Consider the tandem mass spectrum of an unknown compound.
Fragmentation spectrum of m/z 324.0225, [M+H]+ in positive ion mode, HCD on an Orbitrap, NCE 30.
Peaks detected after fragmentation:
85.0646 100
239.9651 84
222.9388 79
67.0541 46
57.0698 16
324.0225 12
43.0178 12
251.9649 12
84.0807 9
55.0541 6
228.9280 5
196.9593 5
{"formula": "C14H14BrNO3", "smiles": "C1(CNC(=O)c2cc3cc(Br)ccc3o2)CCCO1"}
